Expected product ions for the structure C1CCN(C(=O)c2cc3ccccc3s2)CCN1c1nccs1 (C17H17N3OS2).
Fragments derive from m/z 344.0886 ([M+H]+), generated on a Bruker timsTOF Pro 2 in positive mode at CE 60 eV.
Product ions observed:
**> 30 %** 89.0393 133.0113 161.0061
CCS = 174.0
